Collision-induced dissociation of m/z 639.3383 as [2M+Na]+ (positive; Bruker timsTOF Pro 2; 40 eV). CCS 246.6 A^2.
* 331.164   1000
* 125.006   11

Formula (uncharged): C16H24N2O4
